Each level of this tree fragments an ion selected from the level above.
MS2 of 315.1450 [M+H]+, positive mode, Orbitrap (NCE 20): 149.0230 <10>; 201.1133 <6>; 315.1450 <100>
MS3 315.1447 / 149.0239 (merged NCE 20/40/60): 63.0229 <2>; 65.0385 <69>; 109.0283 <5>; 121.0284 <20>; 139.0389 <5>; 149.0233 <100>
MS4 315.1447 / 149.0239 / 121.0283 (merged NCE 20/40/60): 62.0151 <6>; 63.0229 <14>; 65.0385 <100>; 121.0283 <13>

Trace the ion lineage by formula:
C16H19N4O3+, minus C8H14N4 gives C8H5O3+, minus CO gives C7H5O2+
Molecular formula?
C16H18N4O3
State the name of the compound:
7-(2H-1,3-BENZODIOXOLE-5-CARBONYL)-3-(PROPAN-2-YL)-5H,6H,7H,8H-[1,2,4]TRIAZOLO[4,3-A]PYRAZINE
Putative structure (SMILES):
CC(C)c1nnc2n1CCN(C(=O)c1ccc3c(c1)OCO3)C2
